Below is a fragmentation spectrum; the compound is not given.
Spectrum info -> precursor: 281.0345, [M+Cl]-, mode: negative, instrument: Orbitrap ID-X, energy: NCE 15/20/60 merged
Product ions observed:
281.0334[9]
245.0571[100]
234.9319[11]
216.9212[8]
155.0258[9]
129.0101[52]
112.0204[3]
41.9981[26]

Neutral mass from [M+Cl]-: 281.0345 - 34.9694 = 246.0651 Da.
Accurate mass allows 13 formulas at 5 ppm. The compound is C9H11FN2O5 (-0.4 ppm, 5 rings plus double bonds).
With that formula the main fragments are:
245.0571 C9H10FN2O5-, loss of hydrogen chloride (ClH)
155.0258 C6H4FN2O2-, loss of C3H7ClO3
129.0101 C4H2FN2O2-, loss of C5H9ClO3
41.9981 CNO-, loss of C8H11ClFNO4; cyanate
Identified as floxuridine (C9H11FN2O5); SMILES: O=c1[nH]c(=O)n(C2CC(O)C(CO)O2)cc1F
What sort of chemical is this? Pyrimidine nucleosides / Pyrimidine 2-deoxyribonucleosides
